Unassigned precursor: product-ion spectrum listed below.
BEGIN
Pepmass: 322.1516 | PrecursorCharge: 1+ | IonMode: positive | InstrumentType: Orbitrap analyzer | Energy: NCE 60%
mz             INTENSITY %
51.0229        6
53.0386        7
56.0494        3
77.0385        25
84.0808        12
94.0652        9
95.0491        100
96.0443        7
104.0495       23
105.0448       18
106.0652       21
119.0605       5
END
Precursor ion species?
[M+H]+
Which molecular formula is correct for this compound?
C14H19N5O4
Q: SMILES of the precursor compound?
[N-]=[N+]=Nc1ccccc1COC(=O)NCCCCC(N)C(=O)O
